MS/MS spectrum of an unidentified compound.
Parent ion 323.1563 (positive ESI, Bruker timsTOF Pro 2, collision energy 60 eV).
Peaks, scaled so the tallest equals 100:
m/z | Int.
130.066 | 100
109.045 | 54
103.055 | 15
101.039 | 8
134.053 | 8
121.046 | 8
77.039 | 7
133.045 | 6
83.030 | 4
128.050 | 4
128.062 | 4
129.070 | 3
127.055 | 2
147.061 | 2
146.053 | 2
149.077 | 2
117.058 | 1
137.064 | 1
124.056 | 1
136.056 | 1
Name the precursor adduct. [M+H]+
Provide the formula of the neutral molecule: C20H19FN2O
Which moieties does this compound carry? amide, benzene ring, indole, aryl fluoride
Predicted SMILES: O=C(Cc1c[nH]c2ccccc12)NCC1(c2cccc(F)c2)CC1
Name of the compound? N-{[1-(3-fluorophenyl)cyclopropyl]methyl}-2-(1H-indol-3-yl)acetamide
